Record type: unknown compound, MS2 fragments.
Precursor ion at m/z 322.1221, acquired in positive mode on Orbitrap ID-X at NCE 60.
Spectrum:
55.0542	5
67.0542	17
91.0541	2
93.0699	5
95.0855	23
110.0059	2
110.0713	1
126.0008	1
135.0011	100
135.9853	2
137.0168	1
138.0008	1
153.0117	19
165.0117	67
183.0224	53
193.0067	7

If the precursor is [M+H]+, then M = 322.1221 - 1.0073 = 321.1148 Da.
Exam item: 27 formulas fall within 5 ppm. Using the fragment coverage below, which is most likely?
C9H18F3N3O6 +0.2 ppm, 59%
C15H19N3O3S +0.3 ppm, 100%
C14H21ClFNO4 +1.6 ppm, 80%
C10H20ClN7OS +3.0 ppm, 45%
C9H20N7O2PS +3.6 ppm, 98%
Fragment-based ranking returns C15H19N3O3S; error = +0.3 ppm, RDBE = 8.
My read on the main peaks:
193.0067 C8H5N2O2S+, loss of C7H15NO
165.0117 C7H5N2OS+, loss of C8H15NO2
153.0117 C6H5N2OS+, loss of C9H15NO2
135.0011 C6H3N2S+, loss of C9H17NO3
95.0855 C7H11+, loss of C8H9N3O3S
67.0542 C5H7+, loss of C10H13N3O3S
55.0542 C4H7+, loss of C11H13N3O3S
Rough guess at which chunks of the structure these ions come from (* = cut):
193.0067 *C(=O)Cn1cnc2sccc2c1=O
165.0117 *Cn1cnc2sccc2c1=O
153.0117 *n1cnc2sccc2c1=O
95.0855 *CC1(*)CCCCC1
Identified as O=C(Cn1cnc2sccc2c1=O)NCC1(O)CCCCC1 (molecular formula C15H19N3O3S).
